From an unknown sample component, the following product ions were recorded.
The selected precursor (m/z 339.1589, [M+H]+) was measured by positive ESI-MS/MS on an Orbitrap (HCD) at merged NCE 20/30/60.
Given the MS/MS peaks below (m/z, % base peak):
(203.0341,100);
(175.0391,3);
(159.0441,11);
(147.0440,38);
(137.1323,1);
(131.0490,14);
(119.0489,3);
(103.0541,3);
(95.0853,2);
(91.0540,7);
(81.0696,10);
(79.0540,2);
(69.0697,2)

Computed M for [M+H]+: 339.1589 - 1.0073 = 338.1516
Accurate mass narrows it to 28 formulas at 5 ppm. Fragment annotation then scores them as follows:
C19H24F2OS +0.1 ppm, 75%
C21H22O4 -0.5 ppm, 100%
C12H24FN4O4P -0.9 ppm, 70%
C14H22N6O2S -2.6 ppm, 100%
C12H16F2N10 -3.3 ppm, 65%
Candidate C21H22O4 preferred (-0.5 ppm, RDBE 11); candidates such as C14H22N6O2S achieve the same coverage only with more heteroatom kinds.
Fragment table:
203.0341 C11H7O4+, loss of C10H16
159.0441 C10H7O2+, loss of C11H16O2
81.0696 C6H9+, loss of C15H14O4
Parts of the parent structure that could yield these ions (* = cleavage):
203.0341 *Oc1c2ccoc2cc2oc(=O)ccc12
81.0696 *CCC=C(C)C
Compound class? Lipids and lipid-like molecules > Prenol lipids > Terpene lactones
Answer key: Bergamottin (C21H22O4); SMILES CC(C)=CCCC(C)=CCOc1c2ccoc2cc2oc(=O)ccc12
